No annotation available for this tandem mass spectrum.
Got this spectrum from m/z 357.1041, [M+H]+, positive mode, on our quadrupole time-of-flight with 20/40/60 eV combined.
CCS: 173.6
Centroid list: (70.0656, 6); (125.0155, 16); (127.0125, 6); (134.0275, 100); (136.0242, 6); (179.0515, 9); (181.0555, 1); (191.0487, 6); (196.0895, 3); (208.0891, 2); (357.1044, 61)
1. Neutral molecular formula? C16H21ClN2O3S
2. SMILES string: O=C(CN1CCCS1(=O)=O)N1CCCC1Cc1ccccc1Cl
3. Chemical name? 2-(2-{2-[(2-chlorophenyl)methyl]pyrrolidin-1-yl}-2-oxoethyl)-1lambda6,2-thiazolidine-1,1-dione
